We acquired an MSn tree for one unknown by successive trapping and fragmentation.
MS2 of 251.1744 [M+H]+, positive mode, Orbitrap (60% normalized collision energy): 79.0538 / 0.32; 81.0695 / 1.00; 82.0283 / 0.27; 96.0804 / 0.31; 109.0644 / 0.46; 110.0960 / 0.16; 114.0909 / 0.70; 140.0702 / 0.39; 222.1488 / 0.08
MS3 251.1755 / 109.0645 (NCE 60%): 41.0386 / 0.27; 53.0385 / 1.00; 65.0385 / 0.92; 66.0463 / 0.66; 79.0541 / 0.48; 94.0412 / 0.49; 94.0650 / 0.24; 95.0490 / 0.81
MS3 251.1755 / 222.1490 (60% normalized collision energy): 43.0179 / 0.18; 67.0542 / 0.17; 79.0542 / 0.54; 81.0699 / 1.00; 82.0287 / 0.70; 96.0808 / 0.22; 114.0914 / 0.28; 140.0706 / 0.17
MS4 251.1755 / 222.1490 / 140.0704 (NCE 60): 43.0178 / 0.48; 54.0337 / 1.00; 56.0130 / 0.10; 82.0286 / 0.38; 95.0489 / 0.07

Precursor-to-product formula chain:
C14H23N2O2+, minus C7H14N2O gives C7H9O+
C14H23N2O2+, minus CH3N gives C13H20NO2+, minus C6H10 gives C7H10NO2+
1. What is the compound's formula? C14H22N2O2
2. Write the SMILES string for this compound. O=C(C1CC12CCNCC2)N1CC2CCC(C1)O2
